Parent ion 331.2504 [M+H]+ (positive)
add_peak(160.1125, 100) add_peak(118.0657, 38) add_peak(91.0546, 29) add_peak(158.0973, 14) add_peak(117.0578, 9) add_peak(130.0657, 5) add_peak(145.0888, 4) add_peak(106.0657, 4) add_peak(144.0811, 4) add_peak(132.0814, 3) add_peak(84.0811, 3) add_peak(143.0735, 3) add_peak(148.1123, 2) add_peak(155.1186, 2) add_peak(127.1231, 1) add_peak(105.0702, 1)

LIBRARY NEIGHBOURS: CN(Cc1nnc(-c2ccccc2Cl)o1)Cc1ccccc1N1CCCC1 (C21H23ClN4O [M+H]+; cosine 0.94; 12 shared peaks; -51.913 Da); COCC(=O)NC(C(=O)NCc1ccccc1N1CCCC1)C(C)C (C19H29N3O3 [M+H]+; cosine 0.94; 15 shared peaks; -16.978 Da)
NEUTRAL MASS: 330.2420
CANDIDATE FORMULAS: C19H30N4O (+3.5 ppm), C9H28F2N10O (+4.7 ppm), C18H34O5 (+7.6 ppm), C12H27FN10 (+8.2 ppm); 10 CHNOPSFCl formulas within 10 ppm
FORMULA: C19H30N4O
FRAGMENTS: 160.1125 C11H14N+; 118.0657 C8H8N+; 91.0546 C7H7+
SMILES: CN(C)C1CCCN(C(=O)NCc2ccccc2N2CCCC2)C1
INSTRUMENT: Bruker timsTOF Pro 2
COLLISION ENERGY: 60 eV
CCS: 180.6
